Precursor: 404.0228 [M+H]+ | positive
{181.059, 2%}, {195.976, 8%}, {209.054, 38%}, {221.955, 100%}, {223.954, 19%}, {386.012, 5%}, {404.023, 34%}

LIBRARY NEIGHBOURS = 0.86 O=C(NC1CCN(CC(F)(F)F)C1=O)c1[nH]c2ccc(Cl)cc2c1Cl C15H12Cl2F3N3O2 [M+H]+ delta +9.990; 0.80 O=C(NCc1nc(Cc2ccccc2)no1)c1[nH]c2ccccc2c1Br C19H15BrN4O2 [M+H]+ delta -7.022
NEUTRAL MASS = 403.0143
FORMULA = C15H13BrF3N3O2
FRAGMENTS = 386.012 C15H12BrF3N3O+; 209.054 C7H8F3N2O2+
SMILES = C1CN(CC(F)(F)F)C(=O)C1NC(=O)c1[nH]c2ccccc2c1Br
INSTRUMENT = Bruker timsTOF Pro 2
COLLISION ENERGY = 20 eV
CCS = 177.7
